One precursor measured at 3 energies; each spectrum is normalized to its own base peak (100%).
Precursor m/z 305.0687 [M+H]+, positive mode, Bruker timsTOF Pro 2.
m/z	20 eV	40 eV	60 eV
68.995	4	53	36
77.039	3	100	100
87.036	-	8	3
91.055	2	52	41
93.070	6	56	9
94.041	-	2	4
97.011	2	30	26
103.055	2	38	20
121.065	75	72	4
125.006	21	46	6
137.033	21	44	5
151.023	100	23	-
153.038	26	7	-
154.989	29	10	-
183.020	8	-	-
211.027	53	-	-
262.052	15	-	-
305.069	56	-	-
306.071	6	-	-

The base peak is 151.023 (C3H2F3N4+) when the collision energy is low and 77.039 (C6H5+) when it is high.
FRAGMENTS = 211.027 C5H6F3N4S+, 153.038 C3H4F3N4+, 151.023 C3H2F3N4+, 121.065 C8H9O+, 103.055 C8H7+, 93.070 C7H9+, 91.055 C7H7+, 77.039 C6H5+
FORMULA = C11H11F3N4OS
SMILES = FC(F)(F)Cn1nnnc1SCCOc1ccccc1
